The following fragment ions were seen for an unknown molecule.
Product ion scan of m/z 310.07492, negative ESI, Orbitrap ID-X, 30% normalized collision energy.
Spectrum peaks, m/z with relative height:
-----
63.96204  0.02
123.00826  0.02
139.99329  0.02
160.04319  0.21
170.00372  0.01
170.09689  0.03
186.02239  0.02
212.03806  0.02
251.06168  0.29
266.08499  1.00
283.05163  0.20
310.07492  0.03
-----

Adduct [M-H]- -> M = 310.07492 + 1.0073 = 311.0822 Da
Only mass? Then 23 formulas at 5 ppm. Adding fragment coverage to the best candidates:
C9H18ClN5O3S +1.0 ppm, 100%
C12H19F2NO2S2 -1.1 ppm, 98%
C14H17NO5S -1.8 ppm, 100%
C12H11F2N5O3 -2.6 ppm, 96%
C13H15FN3O3P -4.2 ppm, 98%
Result: C14H17NO5S (-1.8 ppm, RDBE 7). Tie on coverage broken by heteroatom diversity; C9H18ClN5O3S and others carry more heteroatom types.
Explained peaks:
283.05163 C12H13NO5S-, loss of C2H3
266.08499 C13H16NO3S-, loss of carbon dioxide (CO2)
251.06168 C12H13NO3S-, loss of C2H3O2
160.04319 C6H10NO2S-, loss of C8H6O3
Substructure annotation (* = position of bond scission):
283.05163 *C=CCC(*)NS(=O)(=O)c1ccc(C(=O)O)cc1OC
266.08499 *c1ccc(S(=O)(=O)NC2CC=CCC2)c(OC)c1
251.06168 *Oc1cc(*)ccc1S(=O)(=O)NC1CC=CCC1
160.04319 *S(=O)(=O)NC1CC=CCC1
Our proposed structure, COc1cc(C(=O)O)ccc1S(=O)(=O)NC1CC=CCC1, matches the formula C14H17NO5S.
